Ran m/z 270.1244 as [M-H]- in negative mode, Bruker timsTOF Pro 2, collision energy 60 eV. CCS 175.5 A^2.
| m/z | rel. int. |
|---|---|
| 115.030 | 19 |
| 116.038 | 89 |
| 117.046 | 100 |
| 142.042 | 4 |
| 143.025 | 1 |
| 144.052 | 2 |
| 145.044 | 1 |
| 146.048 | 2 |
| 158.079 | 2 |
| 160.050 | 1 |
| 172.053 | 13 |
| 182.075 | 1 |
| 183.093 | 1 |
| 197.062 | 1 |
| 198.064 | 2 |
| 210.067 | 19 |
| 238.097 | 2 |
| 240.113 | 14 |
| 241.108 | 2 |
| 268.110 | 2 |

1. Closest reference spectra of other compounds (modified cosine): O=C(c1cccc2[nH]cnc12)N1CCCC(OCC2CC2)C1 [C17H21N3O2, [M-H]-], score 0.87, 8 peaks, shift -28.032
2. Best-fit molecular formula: C15H17N3O2
3. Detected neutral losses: CH2O (formaldehyde) to 240.113
4. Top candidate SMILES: C1CC2CC1N(C(=O)c1cccc3[nH]c(CO)nc13)C2
